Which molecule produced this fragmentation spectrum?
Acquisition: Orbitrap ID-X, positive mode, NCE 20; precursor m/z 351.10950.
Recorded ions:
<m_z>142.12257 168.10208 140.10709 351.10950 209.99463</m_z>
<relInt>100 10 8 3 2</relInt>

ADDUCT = [M+H]+
NEUTRAL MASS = 350.1024
FRAGMENTS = 168.10208 C9H14NO2+, 142.12257 C8H16NO+, 140.10709 C8H14NO+
FORMULA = C13H17F3N4O2S
RDBE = 6
GROUPS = urea, pyrrolidine, trifluoromethyl
SMILES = O=C(Nc1nnc(CC(F)(F)F)s1)N1CCCC1C1CCCO1
